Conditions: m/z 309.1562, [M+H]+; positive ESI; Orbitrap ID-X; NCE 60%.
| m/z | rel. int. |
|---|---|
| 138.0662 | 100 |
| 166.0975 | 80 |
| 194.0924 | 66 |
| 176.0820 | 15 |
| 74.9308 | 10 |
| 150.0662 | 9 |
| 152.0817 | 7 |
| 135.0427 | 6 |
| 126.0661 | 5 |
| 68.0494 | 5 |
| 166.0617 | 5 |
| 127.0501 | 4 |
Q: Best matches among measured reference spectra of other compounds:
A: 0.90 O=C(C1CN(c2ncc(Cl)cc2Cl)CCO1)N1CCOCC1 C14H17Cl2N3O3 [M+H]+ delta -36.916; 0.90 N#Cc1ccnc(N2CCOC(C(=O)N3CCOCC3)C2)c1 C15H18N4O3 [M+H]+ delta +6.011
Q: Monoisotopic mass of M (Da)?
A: 308.1485
Q: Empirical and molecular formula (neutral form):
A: C14H20N4O4
Q: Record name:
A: 4-(5-methoxypyrimidin-2-yl)-2-(morpholine-4-carbonyl)morpholine
Q: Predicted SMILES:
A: COc1cnc(N2CCOC(C(=O)N3CCOCC3)C2)nc1
